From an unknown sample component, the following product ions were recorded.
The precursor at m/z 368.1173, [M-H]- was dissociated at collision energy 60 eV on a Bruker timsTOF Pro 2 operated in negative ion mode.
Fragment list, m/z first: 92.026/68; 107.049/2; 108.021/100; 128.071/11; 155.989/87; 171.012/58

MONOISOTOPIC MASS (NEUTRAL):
369.1246
Proposed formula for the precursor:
C17H22NO6S-
For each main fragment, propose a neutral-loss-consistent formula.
171.012 C7H7O3S-; 155.989 C6H4O3S-; 128.071 C6H10NO2-; 108.021 C6H4O2-; 92.026 C6H4O-
Peak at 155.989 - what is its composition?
C6H4O3S-
Neutral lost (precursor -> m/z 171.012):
C10H15NO3
Formula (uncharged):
C17H23NO6S
Equivalents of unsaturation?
7
Which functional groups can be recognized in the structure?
carboxylic acid; amide; sulfone; benzene ring; piperidine
Suggested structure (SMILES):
CS(=O)(=O)c1ccc(OCCCC(=O)N2CCCC(C(=O)O)C2)cc1
